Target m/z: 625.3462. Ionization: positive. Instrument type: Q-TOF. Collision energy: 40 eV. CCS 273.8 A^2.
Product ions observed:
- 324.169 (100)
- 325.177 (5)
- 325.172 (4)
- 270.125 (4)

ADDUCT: [2M+Na]+
FORMULA: C17H23N3O2
FRAGMENTS: 324.169 C17H23N3NaO2+
